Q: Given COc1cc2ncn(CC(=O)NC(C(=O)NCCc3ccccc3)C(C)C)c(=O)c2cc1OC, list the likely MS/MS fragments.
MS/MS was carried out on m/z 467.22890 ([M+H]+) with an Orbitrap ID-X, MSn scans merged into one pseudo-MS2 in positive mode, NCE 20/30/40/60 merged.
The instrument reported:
big peaks (above 30% of base peak): 189.06574 [C10H9N2O2+]	219.07638 [C11H11N2O3+]	247.07107 [C12H11N2O4+] | mid-size peaks (5-30%): 64.03068 [C5H4+]	77.03847 [C6H5+]	91.04156	101.02593	119.03648	128.03678 [C8H4N2+]	145.03954 [C8H5N2O+]	146.02356	147.03136	173.03451 [C9H5N2O2+]	174.04233 [C9H6N2O2+]	190.04974 [C10H8NO3+]	191.04493 [C9H7N2O3+]	207.07631 [C10H11N2O3+] | small peaks (below 5%): 63.02284 [C5H3+]	79.05412 [C6H7+]	192.06538
